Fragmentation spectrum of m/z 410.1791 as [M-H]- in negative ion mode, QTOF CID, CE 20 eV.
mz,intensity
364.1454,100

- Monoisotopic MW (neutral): 411.1846
- Possible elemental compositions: C25H22FN5 (+1.1 ppm), C24H27ClFN3 (-3.3 ppm), C15H29F4NO7 (-4.0 ppm), C24H26FNO4 (+4.4 ppm), C18H31F2NO5S (-6.6 ppm); 96 CHNOPSFCl formulas within 10 ppm
- Identify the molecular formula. C24H26FNO4
- Which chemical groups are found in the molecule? amide; methoxy; benzene ring; aryl fluoride
- What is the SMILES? COc1ccc2c(c1)C1(CCO2)CC1C(=O)NC1(c2cccc(F)c2)CCOCC1
